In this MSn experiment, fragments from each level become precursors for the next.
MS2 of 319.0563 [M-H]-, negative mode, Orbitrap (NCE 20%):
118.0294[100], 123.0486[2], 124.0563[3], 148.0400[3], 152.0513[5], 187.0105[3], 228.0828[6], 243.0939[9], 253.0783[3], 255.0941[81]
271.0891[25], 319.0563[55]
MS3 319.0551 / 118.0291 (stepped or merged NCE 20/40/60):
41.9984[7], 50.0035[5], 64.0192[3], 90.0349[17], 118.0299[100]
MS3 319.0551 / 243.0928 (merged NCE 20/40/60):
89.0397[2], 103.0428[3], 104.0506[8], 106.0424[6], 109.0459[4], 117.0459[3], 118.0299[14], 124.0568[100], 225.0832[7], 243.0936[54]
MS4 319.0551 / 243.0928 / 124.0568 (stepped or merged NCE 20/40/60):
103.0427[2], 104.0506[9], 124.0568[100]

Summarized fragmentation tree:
C15H12FN2O3S-, minus C8H8FNO2S gives C7H4NO-
formula: C15H13FN2O3S
smiles: Cc1ccc(NS(=O)(=O)Cc2noc3ccccc23)cc1F
